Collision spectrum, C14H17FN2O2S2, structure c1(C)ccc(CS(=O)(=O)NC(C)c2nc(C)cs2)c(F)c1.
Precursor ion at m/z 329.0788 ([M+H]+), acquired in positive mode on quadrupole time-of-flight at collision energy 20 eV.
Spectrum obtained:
100.022,27
123.061,1000 "C8H8F+"
126.038,561
166.103,165
222.075,52
329.080,138 "C14H18FN2O2S2+"
